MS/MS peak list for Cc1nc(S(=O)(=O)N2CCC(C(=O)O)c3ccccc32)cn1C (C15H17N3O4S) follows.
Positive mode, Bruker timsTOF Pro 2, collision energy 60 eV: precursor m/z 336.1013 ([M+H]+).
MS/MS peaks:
- dominant (above 30% of base peak): 132.0814 [C9H10N+]
- intermediate (5-30%): 115.0549 [C9H7+]	117.0580 [C8H7N+]	130.0660 [C9H8N+]
- minor (below 5%): 105.0705 [C8H9+]
